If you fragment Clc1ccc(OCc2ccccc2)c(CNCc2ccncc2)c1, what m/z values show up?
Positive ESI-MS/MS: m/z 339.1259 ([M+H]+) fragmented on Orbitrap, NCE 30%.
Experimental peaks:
91.0539(100), 167.0855(2), 195.0804(7), 196.0882(5), 199.1230(4), 231.0574(11)
